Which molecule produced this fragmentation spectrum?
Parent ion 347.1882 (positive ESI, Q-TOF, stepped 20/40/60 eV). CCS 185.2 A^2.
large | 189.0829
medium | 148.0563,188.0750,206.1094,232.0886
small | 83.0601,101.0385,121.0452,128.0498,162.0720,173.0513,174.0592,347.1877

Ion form [M+H]+; neutral M computed as 347.1882 - 1.0073 = 346.1809.
Candidates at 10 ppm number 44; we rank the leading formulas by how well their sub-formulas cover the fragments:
C18H23FN4O2 +1.2 ppm, 99%
C14H19FN10 +9.0 ppm, 90%
C9H25F2N8O2P +0.9 ppm, 88%
Fragment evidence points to C18H23FN4O2; deviation +1.2 ppm, 9 rings plus double bonds.
So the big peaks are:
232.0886 C12H11FN3O+, loss of C6H13NO
206.1094 C11H13FN3+, loss of C7H11NO2
189.0829 C11H10FN2+, loss of C7H14N2O2
188.0750 C11H9FN2+, loss of C7H15N2O2
Fragment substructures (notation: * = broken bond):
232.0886 *C(=O)NC(c1ccccc1F)c1nccn1C
206.1094 *NC(c1ccccc1F)c1nccn1C
189.0829 *C(c1ccccc1F)c1nccn1C
188.0750 *C(c1ccccc1F)c1nccn1C
Identification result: 1-[(2-fluorophenyl)(1-methyl-1H-imidazol-2-yl)methyl]-3-(4-hydroxycyclohexyl)urea (C18H23FN4O2) with SMILES Cn1ccnc1C(NC(=O)NC1CCC(O)CC1)c1ccccc1F.
